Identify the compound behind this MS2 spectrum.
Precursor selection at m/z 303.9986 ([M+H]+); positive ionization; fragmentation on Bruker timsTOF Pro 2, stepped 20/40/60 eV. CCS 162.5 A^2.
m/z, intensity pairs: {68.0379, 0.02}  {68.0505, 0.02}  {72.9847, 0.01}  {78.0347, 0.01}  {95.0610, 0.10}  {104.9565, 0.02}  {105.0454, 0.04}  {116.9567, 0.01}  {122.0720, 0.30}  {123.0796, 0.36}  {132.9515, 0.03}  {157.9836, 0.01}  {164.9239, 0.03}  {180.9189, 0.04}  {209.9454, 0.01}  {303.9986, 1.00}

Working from [M+H]+: M = 303.9986 - 1.0073 = 302.9913 Da.
A 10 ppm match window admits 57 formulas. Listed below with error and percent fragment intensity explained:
C7H11ClFN3O3S2 -0.4 ppm, 100%
C10H10ClN3O2S2 +3.4 ppm, 100%
C9H10N3O3PS2 +4.0 ppm, 100%
On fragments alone C10H10ClN3O2S2 and C9H10N3O3PS2 are a draw. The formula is C10H10ClN3O2S2 (+3.4 ppm, RDBE 7).
How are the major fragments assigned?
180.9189 C4H2ClO2S2+, loss of C6H9N3
122.0720 C6H8N3+, loss of C4H3ClO2S2
105.0454 C6H5N2+, loss of C4H6ClNO2S2
95.0610 C5H7N2+, loss of C5H4ClNO2S2
The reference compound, O=S(=O)(c1sccc1Cl)N1CCCc2n[nH]cc21, has the formula C10H10ClN3O2S2.
